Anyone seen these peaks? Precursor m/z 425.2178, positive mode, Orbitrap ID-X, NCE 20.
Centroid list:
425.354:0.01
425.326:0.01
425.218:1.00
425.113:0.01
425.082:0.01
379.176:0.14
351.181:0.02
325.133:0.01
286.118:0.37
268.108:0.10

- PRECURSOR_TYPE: [M+H]+
- Give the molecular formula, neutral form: C23H28N4O4
- Can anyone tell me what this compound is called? ETHYL 1-[5-(2-METHYLPROPYL)-4-OXO-4H,5H-PYRAZOLO[1,5-A]QUINOXALINE-2-CARBONYL]PIPERIDINE-3-CARBOXYLATE
- Canonical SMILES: CCOC(=O)C1CCCN(C(=O)c2cc3c(=O)n(CC(C)C)c4ccccc4n3n2)C1
